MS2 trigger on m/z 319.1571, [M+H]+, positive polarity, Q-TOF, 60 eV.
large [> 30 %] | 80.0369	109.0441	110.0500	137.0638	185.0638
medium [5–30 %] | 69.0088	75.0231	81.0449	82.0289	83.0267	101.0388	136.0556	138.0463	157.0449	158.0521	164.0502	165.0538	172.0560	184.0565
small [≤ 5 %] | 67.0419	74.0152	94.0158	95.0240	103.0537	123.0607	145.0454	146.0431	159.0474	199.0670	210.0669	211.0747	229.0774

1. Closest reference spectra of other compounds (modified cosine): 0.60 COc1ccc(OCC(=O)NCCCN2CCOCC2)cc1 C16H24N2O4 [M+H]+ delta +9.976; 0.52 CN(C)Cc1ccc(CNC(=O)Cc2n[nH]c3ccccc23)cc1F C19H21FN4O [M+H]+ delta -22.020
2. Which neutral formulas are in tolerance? C13H20F2N4O3 (-1.6 ppm), C16H19FN4O2 (+1.9 ppm), C14H24FN2O3P (-3.2 ppm), C8H24ClFN8S (-6.0 ppm), C12H25ClF2N2O3 (-7.4 ppm); 37 CHNOPSFCl formulas within 10 ppm
3. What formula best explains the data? C16H19FN4O2
4. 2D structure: COc1ccc(C(=O)NCc2ccc(CN(C)C)c(F)c2)nn1
5. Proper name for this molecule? N-({4-[(dimethylamino)methyl]-3-fluorophenyl}methyl)-6-methoxypyridazine-3-carboxamide
